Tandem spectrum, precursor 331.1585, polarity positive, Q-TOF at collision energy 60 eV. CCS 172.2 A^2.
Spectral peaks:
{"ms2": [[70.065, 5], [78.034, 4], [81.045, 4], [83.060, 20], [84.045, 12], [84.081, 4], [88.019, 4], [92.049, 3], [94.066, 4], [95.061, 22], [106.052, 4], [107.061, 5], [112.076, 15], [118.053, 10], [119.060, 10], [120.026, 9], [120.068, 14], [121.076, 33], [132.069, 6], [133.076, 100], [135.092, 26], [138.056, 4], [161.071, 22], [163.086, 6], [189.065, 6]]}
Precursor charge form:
[M+H]+
Candidate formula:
C14H20F2N4O3
Structure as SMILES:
CN1C(=O)CCC(C(=O)NCC(F)(F)CO)C1c1nccn1C
Library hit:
(2S,3S)-N-(2,2-difluoro-3-hydroxypropyl)-1-methyl-2-(1-methyl-1H-imidazol-2-yl)-6-oxopiperidine-3-carboxamide
